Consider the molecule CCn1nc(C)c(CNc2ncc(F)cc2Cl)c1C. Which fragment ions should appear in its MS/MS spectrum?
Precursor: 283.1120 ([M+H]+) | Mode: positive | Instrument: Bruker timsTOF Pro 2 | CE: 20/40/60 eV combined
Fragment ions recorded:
+++ above 30% of base peak: m/z 137.1084,125.1083,283.1125,159.0130,109.0770
++ 5-30%: m/z 129.9864,97.0779,82.0662,96.0257,123.0927,96.0820,108.0691
